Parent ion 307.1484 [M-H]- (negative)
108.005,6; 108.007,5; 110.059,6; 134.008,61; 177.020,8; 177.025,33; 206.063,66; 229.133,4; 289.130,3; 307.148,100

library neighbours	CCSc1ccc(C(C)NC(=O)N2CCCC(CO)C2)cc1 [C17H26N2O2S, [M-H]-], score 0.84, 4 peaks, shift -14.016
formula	C16H24N2O2S
fragments	229.133 C14H17N2O-; 206.063 C11H12NOS-; 177.025 C9H7NOS-; 110.059 C6H8NO-; 108.005 C6H4S-
smiles	CCSc1ccc(C(C)NC(=O)N2CCCC(O)C2)cc1
instrument	Bruker timsTOF Pro 2
collision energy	20/40/60 eV combined
ccs	179.5
